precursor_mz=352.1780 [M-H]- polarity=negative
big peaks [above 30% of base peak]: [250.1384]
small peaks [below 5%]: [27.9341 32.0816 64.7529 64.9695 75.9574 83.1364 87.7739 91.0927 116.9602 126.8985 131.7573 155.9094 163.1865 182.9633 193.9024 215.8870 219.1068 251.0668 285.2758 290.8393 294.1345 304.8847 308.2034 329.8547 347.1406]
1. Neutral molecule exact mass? 353.1852
2. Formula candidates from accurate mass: C19H23N5O2 (+0.3 ppm), C11H24F5N5O2 (+0.7 ppm), C17H22F3N5 (+7.2 ppm), C15H29ClFN3O3 (-8.1 ppm); 32 CHNOPSFCl formulas within 10 ppm
3. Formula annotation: C19H23N5O2
4. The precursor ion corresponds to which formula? C19H22N5O2-
5. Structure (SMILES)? Cn1nc(CC2CCCCC2NC(=O)c2cccc(C#N)c2)n(C)c1=O
6. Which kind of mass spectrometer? Bruker timsTOF Pro 2
7. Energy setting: 20 eV
8. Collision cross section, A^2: 200.1
